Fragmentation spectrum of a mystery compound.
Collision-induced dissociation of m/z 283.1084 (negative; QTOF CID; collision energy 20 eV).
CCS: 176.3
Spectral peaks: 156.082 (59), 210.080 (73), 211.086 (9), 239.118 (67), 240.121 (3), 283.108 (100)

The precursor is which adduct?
[M-H]-
Which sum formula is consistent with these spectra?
C16H16N2O3
Elucidated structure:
Cc1ccc2cc(C(=O)NC3(C(=O)O)CC3)c(C)nc2c1
